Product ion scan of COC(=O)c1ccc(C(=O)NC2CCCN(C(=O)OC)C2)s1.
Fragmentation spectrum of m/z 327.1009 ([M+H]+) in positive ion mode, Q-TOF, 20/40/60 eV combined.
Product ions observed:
- TALL [over 30%]: 168.996 [C7H5O3S+],295.075 [C13H15N2O4S+]
- MEDIUM [5 to 30%]: 97.982 [C4H2OS+],141.001 [C6H5O2S+],142.087 [C7H12NO2+],170.993,327.101 [C14H19N2O5S+]
- SHORT [up to 5%]: 110.990 [C5H3OS+],168.012 [C7H6NO2S+],252.069 [C12H14NO3S+]
